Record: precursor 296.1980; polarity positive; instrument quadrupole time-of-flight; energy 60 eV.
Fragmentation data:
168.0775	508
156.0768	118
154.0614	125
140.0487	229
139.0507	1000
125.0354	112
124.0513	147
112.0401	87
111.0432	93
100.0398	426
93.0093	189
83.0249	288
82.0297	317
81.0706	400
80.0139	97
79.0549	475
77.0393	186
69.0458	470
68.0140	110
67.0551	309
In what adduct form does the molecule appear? [M+H]+
How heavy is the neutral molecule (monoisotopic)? 295.1896
Molecular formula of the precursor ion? C15H26N3O3+
Fragmentation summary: 168.0775 C7H10N3O2+, 139.0507 C6H7N2O2+, 79.0549 C6H7+
m/z 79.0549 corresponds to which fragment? C6H7+
What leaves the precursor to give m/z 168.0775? C8H16O
What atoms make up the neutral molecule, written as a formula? C15H25N3O3
Degree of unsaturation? 5
Which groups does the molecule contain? methoxy; aniline nitrogen; pyrimidine
Identify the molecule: 4,6-dimethoxy-N-[2-(4-methoxycyclohexyl)ethyl]pyrimidin-2-amine
Canonical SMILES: COc1cc(OC)nc(NCCC2CCC(OC)CC2)n1
